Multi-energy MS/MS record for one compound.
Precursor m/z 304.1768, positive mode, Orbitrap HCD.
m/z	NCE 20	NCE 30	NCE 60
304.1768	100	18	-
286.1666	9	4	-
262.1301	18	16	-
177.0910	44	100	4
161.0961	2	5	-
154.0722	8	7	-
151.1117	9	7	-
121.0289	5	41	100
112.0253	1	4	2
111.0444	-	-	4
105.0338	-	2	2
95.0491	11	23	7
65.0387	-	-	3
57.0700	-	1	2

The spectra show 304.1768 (C15H22N5O2+) as the strongest signal at low energy, with 121.0289 (C7H5O2+) taking its place at high energy.
{"adduct": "[M+H]+", "fragments": "262.1301 C12H16N5O2+; 177.0910 C11H13O2+; 121.0289 C7H5O2+; 95.0491 C6H7O+", "formula": "C15H21N5O2", "smiles": "CCCCOc1ccc(C(=O)Nc2nnn(CCC)n2)cc1"}
